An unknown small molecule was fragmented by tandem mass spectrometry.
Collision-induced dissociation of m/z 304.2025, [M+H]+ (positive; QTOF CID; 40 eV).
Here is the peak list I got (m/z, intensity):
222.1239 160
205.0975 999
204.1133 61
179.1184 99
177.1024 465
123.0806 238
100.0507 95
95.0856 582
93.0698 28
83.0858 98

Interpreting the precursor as [M+H]+ gives M = 304.2025 - 1.0073, i.e. 303.1952 Da.
For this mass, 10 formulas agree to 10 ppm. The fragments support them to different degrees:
C17H25N3O2 +1.8 ppm, 100%
C15H30NO3P -3.7 ppm, 100%
C16H30ClNO2 -4.2 ppm, 91%
C12H26ClN7 +4.6 ppm, 100%
C10H22FN9O +6.9 ppm, 84%
Tie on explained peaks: C17H25N3O2 vs C12H26ClN7. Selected C17H25N3O2 at +1.8 ppm, RDBE 7.
Product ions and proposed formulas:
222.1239 C11H16N3O2+, loss of C6H10
205.0975 C11H13N2O2+, loss of C6H13N
177.1024 C10H13N2O+, loss of C7H13NO
123.0806 C8H11O+, loss of C9H15N3O
95.0856 C7H11+, loss of C10H15N3O2
Record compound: 2-(5-{bicyclo[2.2.1]heptan-2-yl}-1,2,4-oxadiazol-3-yl)-N-cyclohexylacetamide [C17H25N3O2] C12CCC(C1)CC2c1nc(CC(=O)NC2CCCCC2)no1
